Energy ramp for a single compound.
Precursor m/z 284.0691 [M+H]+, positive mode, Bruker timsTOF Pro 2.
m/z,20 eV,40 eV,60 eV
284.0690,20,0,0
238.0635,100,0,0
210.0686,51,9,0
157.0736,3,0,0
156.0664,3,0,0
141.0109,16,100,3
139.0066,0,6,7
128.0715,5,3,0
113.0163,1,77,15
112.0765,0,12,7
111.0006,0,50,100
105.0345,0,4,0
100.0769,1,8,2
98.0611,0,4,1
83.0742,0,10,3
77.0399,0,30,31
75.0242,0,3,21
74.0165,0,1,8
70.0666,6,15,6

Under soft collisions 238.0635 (C12H13ClNO2+) leads; under hard collisions 111.0006 (C6H4Cl+) leads.
What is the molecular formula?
C13H14ClNO4
Annotation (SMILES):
C1CC(C(=O)O)N(C(=O)COc2ccccc2Cl)C1
